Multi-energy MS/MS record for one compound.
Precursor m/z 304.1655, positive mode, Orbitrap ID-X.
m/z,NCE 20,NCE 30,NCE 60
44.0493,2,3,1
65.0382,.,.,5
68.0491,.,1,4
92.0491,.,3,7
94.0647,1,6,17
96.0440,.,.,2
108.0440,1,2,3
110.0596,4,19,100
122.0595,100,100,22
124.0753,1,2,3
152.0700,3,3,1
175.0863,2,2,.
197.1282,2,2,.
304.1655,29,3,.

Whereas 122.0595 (C7H8NO+) is the most intense fragment under gentle conditions, 110.0596 (C6H8NO+) prevails under harsh ones.
ADDUCT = [M+H]+
FRAGMENTS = 122.0595 C7H8NO+; 110.0596 C6H8NO+; 94.0647 C6H8N+
FORMULA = C16H21N3O3
SMILES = COc1ncccc1CN(C)C(=O)CCc1c(C)noc1C
NAME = 3-(3,5-DIMETHYL-1,2-OXAZOL-4-YL)-N-[(2-METHOXYPYRIDIN-3-YL)METHYL]-N-METHYLPROPANAMIDE
